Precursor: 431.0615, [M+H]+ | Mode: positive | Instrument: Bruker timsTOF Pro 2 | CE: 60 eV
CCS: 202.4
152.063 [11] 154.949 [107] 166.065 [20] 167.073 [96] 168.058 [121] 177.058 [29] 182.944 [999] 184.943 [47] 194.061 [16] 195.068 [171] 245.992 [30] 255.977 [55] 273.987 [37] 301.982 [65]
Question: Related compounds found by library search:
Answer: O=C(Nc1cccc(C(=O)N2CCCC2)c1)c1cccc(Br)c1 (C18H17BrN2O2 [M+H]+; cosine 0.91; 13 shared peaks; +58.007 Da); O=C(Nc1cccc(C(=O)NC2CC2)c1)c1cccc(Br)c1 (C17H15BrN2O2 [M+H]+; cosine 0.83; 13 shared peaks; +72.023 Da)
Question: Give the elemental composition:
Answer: C20H19BrN2O4
Question: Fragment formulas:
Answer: 195.068 C13H9NO+, 182.944 C7H4BrO+, 168.058 C12H8O+, 167.073 C12H9N+, 154.949 C6H4Br+
Question: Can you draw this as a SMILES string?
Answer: C1CN(C(=O)c2cccc(NC(=O)c3cccc(Br)c3)c2)CCC1C(=O)O
